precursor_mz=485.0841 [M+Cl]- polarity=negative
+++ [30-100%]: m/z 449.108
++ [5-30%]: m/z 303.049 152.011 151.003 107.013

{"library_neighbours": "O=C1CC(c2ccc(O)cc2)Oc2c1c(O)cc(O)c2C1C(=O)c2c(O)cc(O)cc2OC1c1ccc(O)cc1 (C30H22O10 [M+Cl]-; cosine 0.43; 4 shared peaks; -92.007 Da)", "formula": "C21H22O11", "fragments": "449.108 C21H21O11-, 152.011 C7H4O4-, 151.003 C7H3O4-", "neutral_losses": "ClH (hydrogen chloride) to 449.108", "class": "Flavonoids / Flavonoid glycosides", "np_class": "Shikimates and Phenylpropanoids > Flavonoids", "smiles": "CC1OC(OC2C(=O)c3c(O)cc(O)cc3OC2c2ccc(O)c(O)c2)C(O)C(O)C1O", "name": "Astilbin", "reported_from": "Smilax glabra, Vitis vinifera, Hypericum perforatum, Engelhardia roxburghiana and others", "instrument": "Orbitrap ID-X", "collision_energy": "stepped or merged NCE 15/20/60"}
